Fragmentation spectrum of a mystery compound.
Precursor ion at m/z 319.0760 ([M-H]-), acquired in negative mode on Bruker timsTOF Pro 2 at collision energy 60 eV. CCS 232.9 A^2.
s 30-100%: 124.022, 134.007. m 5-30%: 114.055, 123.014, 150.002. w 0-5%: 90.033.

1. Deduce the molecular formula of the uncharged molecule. C15H16N2O4S
2. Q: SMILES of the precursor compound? O=C(O)C1CCN(C(=O)CC2Sc3ccccc3NC2=O)C1
